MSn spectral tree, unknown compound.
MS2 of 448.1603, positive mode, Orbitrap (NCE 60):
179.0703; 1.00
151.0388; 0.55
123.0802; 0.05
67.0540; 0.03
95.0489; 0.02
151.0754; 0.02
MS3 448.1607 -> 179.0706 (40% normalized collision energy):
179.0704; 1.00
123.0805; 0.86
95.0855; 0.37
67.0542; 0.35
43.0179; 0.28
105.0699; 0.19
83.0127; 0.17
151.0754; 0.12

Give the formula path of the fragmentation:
C22H26NO9+ -(C12H15NO6)-> C10H11O3+
- Determine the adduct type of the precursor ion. [M+H]+
- Molecular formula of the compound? C22H25NO9
- What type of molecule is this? Depsides and depsidones
- Which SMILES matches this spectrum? c1c(OC(=O)c2c(C)c(C)c(O)c(C)c2O)cc(C)c(C(=O)NC(C(=O)O)C(C)O)c1O
